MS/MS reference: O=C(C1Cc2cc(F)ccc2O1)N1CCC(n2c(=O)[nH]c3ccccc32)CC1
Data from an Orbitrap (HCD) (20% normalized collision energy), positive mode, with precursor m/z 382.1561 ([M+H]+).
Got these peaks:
mz <- c(84.0807, 86.0963, 135.0553, 137.0397, 184.0429, 194.0612, 218.1289, 244.1081, 248.1082, 297.1271, 364.1452, 382.1561)
intensity <- c(30, 46, 3, 16, 4, 5, 64, 7, 38, 11, 6, 100)
